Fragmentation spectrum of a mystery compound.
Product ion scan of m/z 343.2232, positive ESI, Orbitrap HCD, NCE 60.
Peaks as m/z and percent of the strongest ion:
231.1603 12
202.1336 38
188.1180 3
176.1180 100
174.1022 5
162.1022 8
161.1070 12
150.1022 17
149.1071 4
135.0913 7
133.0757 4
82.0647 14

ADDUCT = [M+H]+
NEUTRAL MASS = 342.2168
FORMULA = C18H26N6O
RDBE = 9
SMILES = Cc1nc2c(c(N3CCN(Cc4nc(C(C)C)no4)CC3)n1)CCC2
NAME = 1-{2-methyl-5H,6H,7H-cyclopenta[d]pyrimidin-4-yl}-4-{[3-(propan-2-yl)-1,2,4-oxadiazol-5-yl]methyl}piperazine
